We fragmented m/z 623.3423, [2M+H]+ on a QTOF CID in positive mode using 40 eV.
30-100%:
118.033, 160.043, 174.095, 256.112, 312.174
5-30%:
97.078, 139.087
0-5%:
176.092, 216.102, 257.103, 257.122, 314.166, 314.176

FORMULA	C15H25N3O2S
SMILES	Cc1n[nH]c(C)c1C1COCCN1C(=O)CSC(C)(C)C
